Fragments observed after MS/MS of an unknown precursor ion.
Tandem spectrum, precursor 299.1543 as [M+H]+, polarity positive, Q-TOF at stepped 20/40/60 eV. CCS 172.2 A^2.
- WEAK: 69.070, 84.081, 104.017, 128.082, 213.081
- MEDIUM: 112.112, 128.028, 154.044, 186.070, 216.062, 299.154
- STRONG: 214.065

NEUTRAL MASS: 298.1463
PRECURSOR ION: C13H23N4O2S+
FRAGMENTS: 214.065 C8H12N3O2S+; 154.044 C6H8N3S+; 112.112 C7H14N+
FORMULA: C13H22N4O2S
RDBE: 5
GROUPS: amide, methoxy, thioether
SMILES: COCCn1cnnc1SC(C)C(=O)NC1CCCC1
NAME: N-cyclopentyl-2-{[4-(2-methoxyethyl)-4H-1,2,4-triazol-3-yl]sulfanyl}propanamide
